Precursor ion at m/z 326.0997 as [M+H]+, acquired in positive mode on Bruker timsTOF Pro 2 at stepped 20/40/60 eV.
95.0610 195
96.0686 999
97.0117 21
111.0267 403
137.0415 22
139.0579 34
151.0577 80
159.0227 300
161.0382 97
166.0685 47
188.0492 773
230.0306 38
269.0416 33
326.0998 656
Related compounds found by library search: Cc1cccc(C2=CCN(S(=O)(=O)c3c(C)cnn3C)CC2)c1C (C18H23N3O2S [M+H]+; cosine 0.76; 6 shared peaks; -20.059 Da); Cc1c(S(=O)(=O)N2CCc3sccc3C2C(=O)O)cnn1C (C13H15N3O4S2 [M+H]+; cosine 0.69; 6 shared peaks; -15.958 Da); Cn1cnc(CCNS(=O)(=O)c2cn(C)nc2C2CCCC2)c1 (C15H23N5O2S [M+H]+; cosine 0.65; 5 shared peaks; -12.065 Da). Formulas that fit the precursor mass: C13H19Cl2F2N3 (0.0 ppm), C12H13F2N7S (+0.9 ppm), C14H19N3O2S2 (+1.7 ppm), C18H15NO5 (-8.0 ppm); 61 CHNOPSFCl formulas within 10 ppm. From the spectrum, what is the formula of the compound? C14H19N3O2S2. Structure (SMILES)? CCC1c2ccsc2CCN1S(=O)(=O)c1cnn(C)c1C.
